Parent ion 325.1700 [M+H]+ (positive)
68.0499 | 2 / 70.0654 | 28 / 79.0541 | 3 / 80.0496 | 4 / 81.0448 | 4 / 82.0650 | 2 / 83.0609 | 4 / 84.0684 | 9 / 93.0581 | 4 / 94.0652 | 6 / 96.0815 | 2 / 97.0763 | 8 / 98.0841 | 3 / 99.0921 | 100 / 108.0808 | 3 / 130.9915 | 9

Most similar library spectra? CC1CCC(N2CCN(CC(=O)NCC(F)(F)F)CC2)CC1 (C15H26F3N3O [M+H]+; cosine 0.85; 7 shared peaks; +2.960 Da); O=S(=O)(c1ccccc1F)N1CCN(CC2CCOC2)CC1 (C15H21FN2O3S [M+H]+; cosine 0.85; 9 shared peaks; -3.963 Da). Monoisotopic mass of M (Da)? 324.1620. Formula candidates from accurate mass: C15H24N4O2S (+2.2 ppm), C14H26ClFN2O3 (+3.5 ppm), C22H25Cl (-5.4 ppm), C10H22F2N8S (-8.9 ppm), C19H26ClFO (-8.9 ppm); 32 CHNOPSFCl formulas within 10 ppm. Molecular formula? C15H24N4O2S. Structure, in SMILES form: C#CCCN1CCN(S(=O)(=O)c2cn(C(C)CC)cn2)CC1. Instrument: Bruker timsTOF Pro 2. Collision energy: 60 eV. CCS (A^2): 177.1.
